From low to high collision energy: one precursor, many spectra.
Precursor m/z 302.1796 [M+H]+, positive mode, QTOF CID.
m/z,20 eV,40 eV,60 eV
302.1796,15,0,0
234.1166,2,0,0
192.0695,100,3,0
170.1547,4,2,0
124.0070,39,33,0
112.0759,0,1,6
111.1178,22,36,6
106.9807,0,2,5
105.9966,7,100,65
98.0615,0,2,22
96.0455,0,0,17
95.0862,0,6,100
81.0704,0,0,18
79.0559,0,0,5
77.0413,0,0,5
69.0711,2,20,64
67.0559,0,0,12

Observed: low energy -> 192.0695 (C7H14NO3S+) base peak; high energy -> 95.0862 (C7H11+) base peak.
FRAGMENTS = 192.0695 C7H14NO3S+, 124.0070 C2H6NO3S+, 111.1178 C8H15+, 105.9966 C2H4NO2S+, 98.0615 C5H8NO+, 96.0455 C5H6NO+, 95.0862 C7H11+, 81.0704 C6H9+
FORMULA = C15H27NO3S
SMILES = CC1CCC(NC(=O)CS(=O)(=O)C2CCCC2)C(C)C1
